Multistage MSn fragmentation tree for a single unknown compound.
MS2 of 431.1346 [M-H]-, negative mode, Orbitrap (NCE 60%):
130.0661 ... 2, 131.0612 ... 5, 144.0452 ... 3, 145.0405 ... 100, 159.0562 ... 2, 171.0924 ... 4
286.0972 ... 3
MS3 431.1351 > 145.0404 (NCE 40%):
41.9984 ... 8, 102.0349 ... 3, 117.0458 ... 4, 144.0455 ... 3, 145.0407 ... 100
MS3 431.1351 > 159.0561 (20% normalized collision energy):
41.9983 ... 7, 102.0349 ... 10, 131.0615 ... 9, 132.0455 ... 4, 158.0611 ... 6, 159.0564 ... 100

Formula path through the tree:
C23H19N4O5- -(C15H14N2O4)-> C8H5N2O-
C23H19N4O5- -(C14H12N2O4)-> C9H7N2O-
formula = C23H20N4O5
class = Amino acids, peptides, and analogues
np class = Alkaloids / Anthranilic acid alkaloids
name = Tryptoquivaline G
smiles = CC1(C)C(=O)N2c3ccccc3C3(CC(n4cnc5ccccc5c4=O)C(=O)O3)C2N1O
